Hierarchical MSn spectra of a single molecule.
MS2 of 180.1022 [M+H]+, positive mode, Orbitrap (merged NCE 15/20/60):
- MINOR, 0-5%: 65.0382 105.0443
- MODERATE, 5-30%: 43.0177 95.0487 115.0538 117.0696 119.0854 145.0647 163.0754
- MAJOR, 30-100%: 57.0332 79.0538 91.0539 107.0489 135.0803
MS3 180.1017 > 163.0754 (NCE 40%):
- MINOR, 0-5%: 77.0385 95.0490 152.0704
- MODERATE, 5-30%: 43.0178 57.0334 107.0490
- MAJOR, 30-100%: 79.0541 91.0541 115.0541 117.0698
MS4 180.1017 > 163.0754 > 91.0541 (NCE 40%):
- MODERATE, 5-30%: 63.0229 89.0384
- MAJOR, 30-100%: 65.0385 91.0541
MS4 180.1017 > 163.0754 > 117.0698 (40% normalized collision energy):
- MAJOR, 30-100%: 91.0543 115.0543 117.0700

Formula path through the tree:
C10H14NO2+ -(H3N)-> C10H11O2+ -(C3H4O2)-> C7H7+
C10H14NO2+ -(H3N)-> C10H11O2+ -(CH2O2)-> C9H9+
Q: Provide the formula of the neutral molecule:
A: C10H13NO2
Q: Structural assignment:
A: CCC(N)(C(=O)O)c1ccccc1
Q: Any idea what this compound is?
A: 2-amino-2-phenylbutanoic acid
